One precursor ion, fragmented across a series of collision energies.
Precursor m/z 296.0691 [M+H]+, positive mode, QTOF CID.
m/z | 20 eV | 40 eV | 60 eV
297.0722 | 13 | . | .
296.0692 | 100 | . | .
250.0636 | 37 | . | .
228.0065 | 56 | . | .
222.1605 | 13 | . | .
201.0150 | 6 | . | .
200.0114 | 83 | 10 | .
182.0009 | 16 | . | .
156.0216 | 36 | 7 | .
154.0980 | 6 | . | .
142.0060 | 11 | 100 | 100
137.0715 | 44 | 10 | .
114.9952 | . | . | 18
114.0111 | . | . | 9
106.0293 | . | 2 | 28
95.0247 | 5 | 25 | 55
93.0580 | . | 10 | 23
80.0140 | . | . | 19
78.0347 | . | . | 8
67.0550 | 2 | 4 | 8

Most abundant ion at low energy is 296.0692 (C14H15ClNO4+); at high energy it is 142.0060 (C6H5ClNO+).
Question: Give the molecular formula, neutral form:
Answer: C14H14ClNO4
Question: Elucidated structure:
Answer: O=C(O)COc1ccc(NC(=O)C2CC=CC2)cc1Cl
Question: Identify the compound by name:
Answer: 2-[2-chloro-4-(cyclopent-3-ene-1-amido)phenoxy]acetic acid
